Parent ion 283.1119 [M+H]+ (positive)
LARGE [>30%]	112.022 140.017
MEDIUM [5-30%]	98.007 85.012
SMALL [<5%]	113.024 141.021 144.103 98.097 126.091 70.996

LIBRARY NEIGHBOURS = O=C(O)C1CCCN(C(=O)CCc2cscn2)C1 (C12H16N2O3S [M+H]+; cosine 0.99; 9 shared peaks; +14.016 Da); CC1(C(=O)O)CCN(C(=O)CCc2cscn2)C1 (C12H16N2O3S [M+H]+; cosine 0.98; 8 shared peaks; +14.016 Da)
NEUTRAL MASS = 282.1038
FORMULA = C13H18N2O3S
SMILES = CC1CN(C(=O)CCc2cscn2)CCC1C(=O)O
INSTRUMENT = Bruker timsTOF Pro 2
COLLISION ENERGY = 40 eV
CCS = 163.8
